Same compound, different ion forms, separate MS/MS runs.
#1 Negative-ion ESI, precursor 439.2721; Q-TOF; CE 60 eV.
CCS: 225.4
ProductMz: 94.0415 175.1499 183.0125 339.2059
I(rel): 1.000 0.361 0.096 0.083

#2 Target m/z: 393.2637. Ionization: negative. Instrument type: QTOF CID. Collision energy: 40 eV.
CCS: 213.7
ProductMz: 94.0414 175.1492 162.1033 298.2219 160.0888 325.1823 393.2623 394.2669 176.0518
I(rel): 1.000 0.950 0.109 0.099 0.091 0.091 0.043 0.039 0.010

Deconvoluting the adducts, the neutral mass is 394.2739 from 439.2721 as [M+HCOO]-, 394.2710 from 393.2637 as [M-H]-.
1. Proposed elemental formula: C24H34N4O
2. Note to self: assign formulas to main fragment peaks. from the [M+HCOO]- precursor, 175.1499 C13H19-, 94.0415 C4H4N3-
3. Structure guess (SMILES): Cc1cc(C(C)(C)C)cc(C)c1CCNC(=O)C1CCN(c2cnccn2)CC1
4. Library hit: N-[2-(4-tert-butyl-2,6-dimethylphenyl)ethyl]-1-(pyrazin-2-yl)piperidine-4-carboxamide
